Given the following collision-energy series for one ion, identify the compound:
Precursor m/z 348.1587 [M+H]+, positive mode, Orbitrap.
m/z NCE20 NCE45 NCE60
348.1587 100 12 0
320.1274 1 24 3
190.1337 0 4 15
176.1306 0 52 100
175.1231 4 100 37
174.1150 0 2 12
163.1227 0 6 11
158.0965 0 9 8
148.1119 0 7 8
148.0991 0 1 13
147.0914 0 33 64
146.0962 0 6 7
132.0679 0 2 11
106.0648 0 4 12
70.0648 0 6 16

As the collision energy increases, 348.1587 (C17H23ClN5O+) gives way to 176.1306 (C11H16N2+) as the dominant ion.
Which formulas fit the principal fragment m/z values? 320.1274 C15H19ClN5O+, 190.1337 C11H16N3+, 176.1306 C11H16N2+, 175.1231 C11H15N2+, 174.1150 C11H14N2+, 163.1227 C10H15N2+, 148.0991 C9H12N2+, 147.0914 C9H11N2+
MolecularFormula: C17H22ClN5O
What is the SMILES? CCOc1nc(NCc2cc(C)nc(N3CCCC3)c2)ncc1Cl
